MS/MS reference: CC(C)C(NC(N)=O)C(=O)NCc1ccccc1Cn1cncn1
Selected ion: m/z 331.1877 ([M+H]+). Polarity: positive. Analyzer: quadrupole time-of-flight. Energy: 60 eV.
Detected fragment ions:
large (>30%): 72.081, 91.054, 93.070, 118.065, 120.081
medium (5-30%): 77.039, 105.070, 119.049, 128.050, 146.060, 170.071, 172.087, 174.128
small (<5%): 103.054, 115.054, 116.049, 117.057, 130.065, 144.082, 158.096
